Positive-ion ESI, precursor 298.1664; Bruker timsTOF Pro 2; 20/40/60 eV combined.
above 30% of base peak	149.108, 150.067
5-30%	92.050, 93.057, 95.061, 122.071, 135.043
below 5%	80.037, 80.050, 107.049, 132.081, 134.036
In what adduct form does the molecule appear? [M+H]+. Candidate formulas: C16H19N5O (+0.5 ppm), C14H24N3O2P (-5.0 ppm), C10H21F2N5O3 (-7.1 ppm); 19 CHNOPSFCl formulas within 10 ppm. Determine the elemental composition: C16H19N5O. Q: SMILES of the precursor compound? CCc1ncc(NC(=O)N(Cc2ccccn2)C2CC2)cn1.
